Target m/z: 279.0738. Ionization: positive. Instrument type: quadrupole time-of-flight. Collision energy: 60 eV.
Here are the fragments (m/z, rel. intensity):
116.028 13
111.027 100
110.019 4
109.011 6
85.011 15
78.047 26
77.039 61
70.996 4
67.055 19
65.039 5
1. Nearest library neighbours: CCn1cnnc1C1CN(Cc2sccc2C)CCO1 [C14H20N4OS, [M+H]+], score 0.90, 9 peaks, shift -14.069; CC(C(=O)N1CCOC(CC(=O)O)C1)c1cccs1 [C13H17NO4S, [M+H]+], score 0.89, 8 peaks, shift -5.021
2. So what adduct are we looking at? [M+H]+
3. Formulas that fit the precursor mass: C12H14N4S2 (+1.9 ppm), C11H16ClFN2OS (+3.4 ppm), C11H10N4O5 (+5.0 ppm); 44 CHNOPSFCl formulas within 10 ppm
4. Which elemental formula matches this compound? C12H14N4S2
5. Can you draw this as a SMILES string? Cc1nnc(SCCC#N)n1CCc1cccs1
